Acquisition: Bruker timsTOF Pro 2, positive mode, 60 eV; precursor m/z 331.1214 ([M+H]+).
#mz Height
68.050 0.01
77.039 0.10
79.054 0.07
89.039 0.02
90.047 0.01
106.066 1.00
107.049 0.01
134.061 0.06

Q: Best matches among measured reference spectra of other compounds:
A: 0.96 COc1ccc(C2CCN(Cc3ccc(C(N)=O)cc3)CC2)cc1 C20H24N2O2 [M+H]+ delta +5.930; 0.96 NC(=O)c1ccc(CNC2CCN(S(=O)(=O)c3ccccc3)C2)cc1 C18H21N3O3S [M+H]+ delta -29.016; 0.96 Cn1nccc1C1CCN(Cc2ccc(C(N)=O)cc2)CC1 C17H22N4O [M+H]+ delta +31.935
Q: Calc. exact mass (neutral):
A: 330.1135
Q: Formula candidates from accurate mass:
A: C18H19ClN2O2 (+1.9 ppm), C11H13F3N8O (-7.0 ppm), C19H14N4O2 (+7.4 ppm); 65 CHNOPSFCl formulas within 10 ppm
Q: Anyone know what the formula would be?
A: C18H19ClN2O2
Q: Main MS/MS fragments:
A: 134.061 C8H8NO+, 106.066 C7H8N+, 79.054 C6H7+, 77.039 C6H5+
Q: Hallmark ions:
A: 77.039 = phenyl
Q: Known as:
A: 4-{[3-(2-chlorophenoxy)pyrrolidin-1-yl]methyl}benzamide
Q: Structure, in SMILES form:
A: c1(CN2CCC(Oc3ccccc3Cl)C2)ccc(C(N)=O)cc1
